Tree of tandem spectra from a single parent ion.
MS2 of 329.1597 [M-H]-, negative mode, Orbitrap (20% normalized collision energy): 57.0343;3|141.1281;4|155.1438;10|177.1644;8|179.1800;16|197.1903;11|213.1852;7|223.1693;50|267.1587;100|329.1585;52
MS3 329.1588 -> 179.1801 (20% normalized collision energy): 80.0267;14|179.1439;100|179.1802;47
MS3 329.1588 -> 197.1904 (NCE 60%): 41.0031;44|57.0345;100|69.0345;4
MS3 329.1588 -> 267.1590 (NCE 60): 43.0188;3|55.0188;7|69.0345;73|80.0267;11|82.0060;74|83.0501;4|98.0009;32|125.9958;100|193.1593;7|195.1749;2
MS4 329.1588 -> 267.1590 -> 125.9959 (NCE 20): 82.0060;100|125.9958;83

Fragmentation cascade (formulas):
C16H25O7- -(C3O6)-> C13H25O-
C16H25O7- -(CH2O3)-> C15H23O4- -(C10H21)-> C5H2O4-
Formula: C16H26O7
Smiles: CCCCCCCCCCC1C(=O)OC(C(=O)O)C1(O)C(=O)O
